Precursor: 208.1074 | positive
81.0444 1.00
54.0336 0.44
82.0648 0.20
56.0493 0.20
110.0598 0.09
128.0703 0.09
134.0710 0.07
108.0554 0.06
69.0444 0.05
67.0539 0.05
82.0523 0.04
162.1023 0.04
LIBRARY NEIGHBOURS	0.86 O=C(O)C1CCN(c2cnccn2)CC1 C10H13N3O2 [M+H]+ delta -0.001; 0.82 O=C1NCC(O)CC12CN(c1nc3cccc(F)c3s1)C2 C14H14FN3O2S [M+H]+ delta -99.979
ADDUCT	[M+H]+
CANDIDATE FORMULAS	C5H14ClN7 (+1.0 ppm), C10H13N3O2 (-3.2 ppm)
FORMULA	C10H13N3O2
PRECURSOR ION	C10H14N3O2+
FRAGMENTS	110.0598 C6H8NO+, 82.0648 C5H8N+, 81.0444 C4H5N2+, 56.0493 C3H6N+, 54.0336 C3H4N+
GROUPS	carboxylic acid; piperidine
SMILES	O=C(O)C1CCCN(c2cnccn2)C1
INSTRUMENT	Orbitrap ID-X
COLLISION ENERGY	NCE 60%
